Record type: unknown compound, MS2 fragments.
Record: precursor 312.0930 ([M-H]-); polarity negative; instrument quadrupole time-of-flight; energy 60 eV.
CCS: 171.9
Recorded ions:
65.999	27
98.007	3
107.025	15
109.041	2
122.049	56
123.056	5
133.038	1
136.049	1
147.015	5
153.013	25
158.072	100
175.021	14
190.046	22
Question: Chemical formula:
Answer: C15H15N5OS
Question: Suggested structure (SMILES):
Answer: Cc1cc(O)nc(CSc2nnc(-c3ccccc3)n2C)n1
Question: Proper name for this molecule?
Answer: 6-methyl-2-{[(4-methyl-5-phenyl-4H-1,2,4-triazol-3-yl)sulfanyl]methyl}pyrimidin-4-ol
